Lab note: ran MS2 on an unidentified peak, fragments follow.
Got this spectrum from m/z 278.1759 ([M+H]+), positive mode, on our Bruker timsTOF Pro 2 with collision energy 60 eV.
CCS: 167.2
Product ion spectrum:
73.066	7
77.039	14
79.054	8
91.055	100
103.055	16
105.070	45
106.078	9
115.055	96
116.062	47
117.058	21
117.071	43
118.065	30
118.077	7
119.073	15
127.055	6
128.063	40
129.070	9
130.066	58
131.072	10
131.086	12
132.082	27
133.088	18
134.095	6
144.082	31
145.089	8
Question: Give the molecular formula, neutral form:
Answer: C16H23NO3
Question: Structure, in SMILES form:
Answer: Cc1ccccc1C1CN(C(=O)C(C)(C)CO)CCO1
